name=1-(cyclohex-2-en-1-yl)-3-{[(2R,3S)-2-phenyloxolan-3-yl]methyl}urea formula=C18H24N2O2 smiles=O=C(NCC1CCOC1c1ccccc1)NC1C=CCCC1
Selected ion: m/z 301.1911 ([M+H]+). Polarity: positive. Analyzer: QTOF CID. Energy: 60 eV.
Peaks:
128.0624 100 C10H8+
81.0696 46 C6H9+
79.0539 22 C6H7+
91.0542 22 C7H7+
127.0545 19 C10H7+
115.0542 18 C9H7+
77.0378 8 C6H5+
141.0706 5 C11H9+
143.0857 4 C11H11+
117.0692 4 C9H9+
